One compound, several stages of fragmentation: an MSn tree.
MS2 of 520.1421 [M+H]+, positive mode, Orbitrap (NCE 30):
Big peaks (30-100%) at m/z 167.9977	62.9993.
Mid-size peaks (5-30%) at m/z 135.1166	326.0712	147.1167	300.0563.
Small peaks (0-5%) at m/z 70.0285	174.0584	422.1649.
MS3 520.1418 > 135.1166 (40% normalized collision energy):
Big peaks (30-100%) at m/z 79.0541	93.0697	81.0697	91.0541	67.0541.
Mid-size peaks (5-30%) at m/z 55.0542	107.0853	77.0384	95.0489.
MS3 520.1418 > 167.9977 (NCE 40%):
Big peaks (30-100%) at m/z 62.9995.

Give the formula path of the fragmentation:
C23H33Cl2NO6P+ -(C13H18Cl2NO6P)-> C10H15+
C23H33Cl2NO6P+ -(C18H25O5P)-> C5H8Cl2NO+
Which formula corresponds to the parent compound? C23H32Cl2NO6P
Identified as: Estramustine phosphate
SMILES: c1cc2c(cc1OC(=O)N(CCCl)CCCl)CCC1C2CCC2(C)C(OP(=O)(O)O)CCC12
